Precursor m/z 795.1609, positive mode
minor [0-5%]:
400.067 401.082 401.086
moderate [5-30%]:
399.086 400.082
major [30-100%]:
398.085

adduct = [2M+H]+
neutral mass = 397.0766
formula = C16H19N3O5S2
rdbe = 9
instrument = Bruker timsTOF Pro 2
collision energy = 20 eV
ccs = 254.5
